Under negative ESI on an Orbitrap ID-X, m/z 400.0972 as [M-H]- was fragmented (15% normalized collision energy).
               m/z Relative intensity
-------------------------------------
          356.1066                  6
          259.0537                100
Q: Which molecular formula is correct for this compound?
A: C19H19N3O5S
Q: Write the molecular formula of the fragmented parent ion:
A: C19H18N3O5S-
Q: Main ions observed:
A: 356.1066 C18H18N3O3S-; 259.0537 C13H11N2O2S-
Q: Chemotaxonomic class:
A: Carboxylic acids and derivatives / Amino acids, peptides, and analogues
Q: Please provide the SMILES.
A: Cc1onc(-c2ccccc2)c1C(=O)NC1C(=O)N2C1SC(C)(C)C2C(=O)O
Q: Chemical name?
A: oxacillin
